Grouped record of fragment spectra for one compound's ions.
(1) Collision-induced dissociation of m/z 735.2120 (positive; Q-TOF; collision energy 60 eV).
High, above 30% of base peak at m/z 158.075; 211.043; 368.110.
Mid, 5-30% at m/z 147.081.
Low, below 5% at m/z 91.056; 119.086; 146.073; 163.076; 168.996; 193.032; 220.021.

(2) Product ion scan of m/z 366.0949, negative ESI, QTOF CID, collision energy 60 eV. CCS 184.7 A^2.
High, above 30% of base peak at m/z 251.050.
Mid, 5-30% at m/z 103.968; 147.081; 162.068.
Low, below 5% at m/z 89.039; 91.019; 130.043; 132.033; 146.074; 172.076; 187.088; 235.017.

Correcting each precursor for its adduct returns 367.1024 from 735.2120 as [2M+H]+; 367.1022 from 366.0949 as [M-H]-.
1. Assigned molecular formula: C16H21N3O3S2
2. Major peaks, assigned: from the [2M+H]+ precursor, 368.110 C16H22N3O3S2+, 158.075 C6H12N3S+, 147.081 C10H11O+, 119.086 C9H11+
3. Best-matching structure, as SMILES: CC1(C)Cc2cccc(S(=O)(=O)Nc3nnc(C(C)(C)C)s3)c2O1
